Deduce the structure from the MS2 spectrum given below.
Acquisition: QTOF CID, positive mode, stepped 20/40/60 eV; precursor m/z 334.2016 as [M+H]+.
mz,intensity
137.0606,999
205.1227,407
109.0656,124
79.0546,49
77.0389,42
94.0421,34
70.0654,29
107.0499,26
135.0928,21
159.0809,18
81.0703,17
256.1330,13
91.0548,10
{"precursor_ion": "C19H28NO4+", "fragments": "205.1227 C13H17O2+, 137.0606 C8H9O2+, 109.0656 C7H9O+, 79.0546 C6H7+, 77.0389 C6H5+", "formula": "C19H27NO4", "rdbe": "7", "groups": "amide, alcohol, methoxy, benzene ring", "smiles": "COc1ccc(CNC(=O)C2CC(C)(O)C2)c(OC2CCCC2)c1"}
